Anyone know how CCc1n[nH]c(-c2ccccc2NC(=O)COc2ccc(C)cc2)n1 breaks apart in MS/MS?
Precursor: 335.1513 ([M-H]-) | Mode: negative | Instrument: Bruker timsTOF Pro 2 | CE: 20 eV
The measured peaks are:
107.0506  7% C7H7O-
184.0880  4%
187.0987  77% C10H11N4-
227.0938  50% C12H11N4O-
317.1410  3% C19H17N4O-
335.1517  100% C19H19N4O2-
CCS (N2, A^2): 185.6
